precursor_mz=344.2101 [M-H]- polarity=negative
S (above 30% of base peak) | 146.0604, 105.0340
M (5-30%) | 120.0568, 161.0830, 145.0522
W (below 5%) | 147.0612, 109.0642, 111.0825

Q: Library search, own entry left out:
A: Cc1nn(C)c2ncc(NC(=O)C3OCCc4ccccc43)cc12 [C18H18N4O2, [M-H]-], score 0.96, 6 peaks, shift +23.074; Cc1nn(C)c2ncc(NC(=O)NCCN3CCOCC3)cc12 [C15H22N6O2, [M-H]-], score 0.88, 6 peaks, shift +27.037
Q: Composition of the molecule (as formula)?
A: C18H27N5O2
Q: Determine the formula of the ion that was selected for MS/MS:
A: C18H26N5O2-
Q: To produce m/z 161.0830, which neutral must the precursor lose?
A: C10H17NO2
Q: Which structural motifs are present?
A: urea; pyridine; pyrazole
Q: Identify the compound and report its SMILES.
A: Cc1nn(C)c2ncc(NC(=O)NCCOC3CCCCC3C)cc12
Q: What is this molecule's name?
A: 3-{1,3-dimethyl-1H-pyrazolo[3,4-b]pyridin-5-yl}-1-{2-[(2-methylcyclohexyl)oxy]ethyl}urea
Q: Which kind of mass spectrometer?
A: Bruker timsTOF Pro 2
Q: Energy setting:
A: 60 eV
Q: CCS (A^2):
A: 192.7
